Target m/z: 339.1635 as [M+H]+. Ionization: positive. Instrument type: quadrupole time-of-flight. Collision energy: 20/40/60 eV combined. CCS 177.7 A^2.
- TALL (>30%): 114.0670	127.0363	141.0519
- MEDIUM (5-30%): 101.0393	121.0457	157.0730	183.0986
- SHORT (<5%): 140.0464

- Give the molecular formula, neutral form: C16H20F2N4O2
- Molecular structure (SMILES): Cc1nc(CNC(=O)NC(c2ccc(F)cc2F)C(C)(C)C)no1
